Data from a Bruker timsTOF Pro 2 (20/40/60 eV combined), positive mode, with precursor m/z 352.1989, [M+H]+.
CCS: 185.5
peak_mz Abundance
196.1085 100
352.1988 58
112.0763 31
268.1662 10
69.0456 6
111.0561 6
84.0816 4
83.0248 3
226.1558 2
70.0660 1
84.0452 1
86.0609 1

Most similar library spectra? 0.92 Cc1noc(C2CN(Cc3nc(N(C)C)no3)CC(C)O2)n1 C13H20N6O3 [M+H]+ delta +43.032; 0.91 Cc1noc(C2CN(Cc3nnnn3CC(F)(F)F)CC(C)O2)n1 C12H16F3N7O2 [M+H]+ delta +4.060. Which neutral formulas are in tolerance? C16H25N5O4 (+2.8 ppm), C14H30FN5S2 (-3.0 ppm), C18H32Cl2FN (+5.8 ppm), C16H26ClN7 (-6.3 ppm), C17H26FN5S (+6.6 ppm); 30 CHNOPSFCl formulas within 10 ppm. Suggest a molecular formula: C16H25N5O4. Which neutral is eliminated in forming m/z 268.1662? C3H4N2O. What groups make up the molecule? amide, tertiary amine, piperazine, morpholine. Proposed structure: n1c(C)noc1C1CN(CC(=O)N2CCN(C(C)=O)CC2)CC(C)O1.
